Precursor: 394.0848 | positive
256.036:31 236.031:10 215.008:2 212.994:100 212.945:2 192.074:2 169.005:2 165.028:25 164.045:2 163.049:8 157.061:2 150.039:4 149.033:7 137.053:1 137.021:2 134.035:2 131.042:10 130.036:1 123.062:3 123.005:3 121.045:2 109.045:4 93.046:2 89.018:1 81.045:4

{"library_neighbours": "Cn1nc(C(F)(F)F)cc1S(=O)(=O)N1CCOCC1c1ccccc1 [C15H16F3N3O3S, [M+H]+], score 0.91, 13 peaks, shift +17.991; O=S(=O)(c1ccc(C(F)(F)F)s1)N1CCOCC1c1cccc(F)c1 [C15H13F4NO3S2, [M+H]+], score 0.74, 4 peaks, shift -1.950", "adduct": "[M+H]+", "neutral_mass": "393.0770", "candidate_formulas": "C15H15F4N3O3S (+1.3 ppm), C23H12ClN5 (-1.5 ppm), C14H14F3N3O7 (-2.2 ppm), C13H15ClF3N7S (+6.4 ppm), C16H14F2N5O3P (-6.9 ppm); 177 CHNOPSFCl formulas within 10 ppm", "formula": "C15H15F4N3O3S", "fragments": "256.036 C7H9F3N3O2S+, 212.994 C5H4F3N2O2S+, 131.042 C5H5F2N2+, 109.045 C7H6F+, 81.045 C4H5N2+", "groups": "sulfonamide, benzene ring, morpholine, pyrazole, trifluoromethyl, aryl fluoride", "smiles": "Cn1nc(C(F)(F)F)cc1S(=O)(=O)N1CCOCC1c1ccc(F)cc1", "instrument": "Bruker timsTOF Pro 2", "collision_energy": "40 eV", "ccs": "173.7"}
